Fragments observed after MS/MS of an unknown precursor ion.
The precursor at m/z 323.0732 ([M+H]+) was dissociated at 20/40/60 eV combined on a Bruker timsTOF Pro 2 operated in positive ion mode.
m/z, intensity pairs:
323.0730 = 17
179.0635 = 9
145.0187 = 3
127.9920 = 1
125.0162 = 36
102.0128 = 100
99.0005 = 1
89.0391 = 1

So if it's [M+H]+, the molecule itself is 323.0732 - 1.0073 = 322.0659 Da.
Elemental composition C14H15ClN4OS (+1.3 ppm, RDBE 9), picked from 92 formulas within 10 ppm.
Reading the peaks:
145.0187 C3H5N4OS+, loss of C11H11Cl
102.0128 C2H4N3S+, loss of C12H12ClNO
For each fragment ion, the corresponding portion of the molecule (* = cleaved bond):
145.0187 *NC(=O)Nc1nncs1
102.0128 *Nc1nncs1
Record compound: 1-[(4-chlorophenyl)(cyclobutyl)methyl]-3-(1,3,4-thiadiazol-2-yl)urea [C14H15ClN4OS] O=C(Nc1nncs1)NC(c1ccc(Cl)cc1)C1CCC1
Similar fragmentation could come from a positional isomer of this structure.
